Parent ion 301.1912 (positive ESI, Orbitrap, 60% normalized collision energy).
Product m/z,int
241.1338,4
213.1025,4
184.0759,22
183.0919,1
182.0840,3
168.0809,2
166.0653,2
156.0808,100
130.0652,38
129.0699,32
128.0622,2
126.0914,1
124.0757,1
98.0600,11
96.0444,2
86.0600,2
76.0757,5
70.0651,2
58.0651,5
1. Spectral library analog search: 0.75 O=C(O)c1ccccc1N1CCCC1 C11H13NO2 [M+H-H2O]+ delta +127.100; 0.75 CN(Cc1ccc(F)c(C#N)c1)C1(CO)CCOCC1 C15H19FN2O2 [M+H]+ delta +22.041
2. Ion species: [M+H]+
3. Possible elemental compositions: C10H26ClFN6O (-0.5 ppm), C18H24N2O2 (+0.5 ppm), C15H28ClF3 (+2.5 ppm), C15H25FN2O3 (-3.3 ppm); 10 CHNOPSFCl formulas within 5 ppm
4. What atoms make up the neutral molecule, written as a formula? C18H24N2O2
5. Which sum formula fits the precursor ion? C18H25N2O2+
6. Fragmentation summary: 241.1338 C15H17N2O+; 213.1025 C13H13N2O+; 184.0759 C12H10NO+; 156.0808 C11H10N+; 130.0652 C9H8N+; 129.0699 C10H9+; 98.0600 C5H8NO+; 58.0651 C3H8N+
7. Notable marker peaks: 130.0652 = indolylmethyl (quinolinium); 70.0651 = pyrrolinium (proline/pyrrolidine immonium)
8. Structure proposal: c1(C2CCC(=O)N2CCCOC(C)C)c[nH]c2ccccc12
